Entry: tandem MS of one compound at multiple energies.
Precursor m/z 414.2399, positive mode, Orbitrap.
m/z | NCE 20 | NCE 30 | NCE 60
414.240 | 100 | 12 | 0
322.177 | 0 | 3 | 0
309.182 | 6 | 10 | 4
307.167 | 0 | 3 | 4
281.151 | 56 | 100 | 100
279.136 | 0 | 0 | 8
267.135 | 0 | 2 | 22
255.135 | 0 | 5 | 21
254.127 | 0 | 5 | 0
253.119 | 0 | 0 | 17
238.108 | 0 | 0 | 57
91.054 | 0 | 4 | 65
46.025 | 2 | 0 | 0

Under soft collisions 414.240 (C24H28N7+) leads; under hard collisions 281.151 (C15H17N6+) leads.
Adduct	[M+H]+
Fragments	281.151 C15H17N6+, 267.135 C14H15N6+, 255.135 C13H15N6+, 253.119 C13H13N6+, 238.108 C13H12N5+, 91.054 C7H7+
Formula	C24H27N7
Smiles	c1(C)ccc(Nc2nc(N3CCN(Cc4ccccc4)CC3)nc3c2cnn3C)cc1
